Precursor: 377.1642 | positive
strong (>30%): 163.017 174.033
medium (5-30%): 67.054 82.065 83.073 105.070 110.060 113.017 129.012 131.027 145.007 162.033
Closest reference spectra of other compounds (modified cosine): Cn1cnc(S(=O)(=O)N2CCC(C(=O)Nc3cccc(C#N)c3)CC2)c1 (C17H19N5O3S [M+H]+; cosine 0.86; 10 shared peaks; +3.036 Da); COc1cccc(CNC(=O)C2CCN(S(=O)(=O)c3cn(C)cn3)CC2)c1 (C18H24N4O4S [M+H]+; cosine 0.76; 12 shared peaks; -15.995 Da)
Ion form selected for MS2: [M+H]+
Monoisotopic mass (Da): 376.1569
Which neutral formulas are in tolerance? C18H24N4O3S (0.0 ppm), C26H20N2O (-1.7 ppm), C20H25ClN2O3 (+4.1 ppm), C19H25N2O4P (+4.6 ppm); 50 CHNOPSFCl formulas within 5 ppm
What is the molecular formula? C18H24N4O3S
Top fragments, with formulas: 174.033 C5H8N3O2S+, 110.060 C6H8NO+, 105.070 C8H9+, 82.065 C5H8N+, 67.054 C5H7+
Substructures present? amide; sulfonamide; benzene ring; piperidine; imidazole
Translate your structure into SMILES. S(=O)(=O)(c1cn(C)cn1)N1CCC(C(=O)NCCc2ccccc2)CC1
Which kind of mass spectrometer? Orbitrap ID-X
Collision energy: 60% (normalized)
